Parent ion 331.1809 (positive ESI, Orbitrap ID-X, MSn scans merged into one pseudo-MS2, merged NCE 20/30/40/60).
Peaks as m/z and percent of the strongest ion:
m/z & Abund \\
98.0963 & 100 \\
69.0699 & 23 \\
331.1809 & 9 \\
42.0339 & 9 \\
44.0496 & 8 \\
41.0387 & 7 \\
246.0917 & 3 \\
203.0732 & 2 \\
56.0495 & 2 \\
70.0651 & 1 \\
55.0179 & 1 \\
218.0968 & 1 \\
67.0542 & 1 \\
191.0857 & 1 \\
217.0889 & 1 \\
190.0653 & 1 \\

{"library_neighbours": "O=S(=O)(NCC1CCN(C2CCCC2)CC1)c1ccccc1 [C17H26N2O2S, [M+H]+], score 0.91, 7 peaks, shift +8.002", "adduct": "[M+H]+", "candidate_formulas": "C22H22N2O (+1.2 ppm), C19H23FN2O2 (-2.2 ppm), C11H25ClF2N6O (-3.1 ppm); 18 CHNOPSFCl formulas within 5 ppm", "formula": "C22H22N2O", "precursor_ion": "C22H23N2O+", "fragments": "98.0963 C6H12N+; 69.0699 C5H9+; 42.0339 C2H4N+", "groups": "tertiary amine, nitrile, benzene ring, pyrrolidine, furan", "smiles": "CC1CCCN1CCc1cc2cc(-c3ccc(C#N)cc3)ccc2o1"}
